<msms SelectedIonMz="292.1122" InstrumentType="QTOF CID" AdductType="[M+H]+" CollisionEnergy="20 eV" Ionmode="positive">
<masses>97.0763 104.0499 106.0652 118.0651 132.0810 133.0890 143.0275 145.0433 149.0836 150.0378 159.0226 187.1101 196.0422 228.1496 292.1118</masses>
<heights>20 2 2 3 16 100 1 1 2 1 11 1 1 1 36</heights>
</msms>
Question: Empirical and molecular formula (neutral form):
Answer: C14H17N3O2S
Question: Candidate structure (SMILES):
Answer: C=CCN(c1ccccc1)S(=O)(=O)c1cn(C)c(C)n1
